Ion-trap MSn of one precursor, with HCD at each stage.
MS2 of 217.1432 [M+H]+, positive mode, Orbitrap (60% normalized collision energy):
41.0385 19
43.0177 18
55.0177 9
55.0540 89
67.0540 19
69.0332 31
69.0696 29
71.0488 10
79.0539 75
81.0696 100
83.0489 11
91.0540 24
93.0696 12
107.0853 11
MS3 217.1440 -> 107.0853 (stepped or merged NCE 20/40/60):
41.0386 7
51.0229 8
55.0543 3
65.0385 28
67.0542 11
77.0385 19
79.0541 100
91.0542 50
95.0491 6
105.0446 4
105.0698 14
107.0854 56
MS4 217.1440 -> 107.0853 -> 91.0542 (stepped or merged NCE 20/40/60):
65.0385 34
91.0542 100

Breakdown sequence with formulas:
C11H21O4+ -(C3H10O4)-> C8H11+ -(CH4)-> C7H7+
Q: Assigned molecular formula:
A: C11H20O4
Q: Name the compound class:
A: Oxolanes
Q: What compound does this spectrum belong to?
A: Homononactinic acid
Q: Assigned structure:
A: CCC(O)CC1CCC(C(C)C(=O)O)O1
